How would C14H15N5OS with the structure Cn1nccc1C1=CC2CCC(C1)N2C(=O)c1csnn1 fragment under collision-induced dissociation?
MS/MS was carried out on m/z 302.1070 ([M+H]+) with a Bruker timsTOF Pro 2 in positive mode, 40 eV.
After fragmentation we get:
84.974	44
91.054	48	C7H7+
95.061	57
132.081	22	C9H10N+
133.076	25	C8H9N2+
145.076	41	C9H9N2+
146.082	51	C9H10N2+
147.092	65	C9H11N2+
159.092	52	C10H11N2+
160.087	32	C9H10N3+
173.108	100	C11H13N2+
174.113	66	C11H14N2+
198.067	28	C11H8N3O+
212.118	22
214.134	39
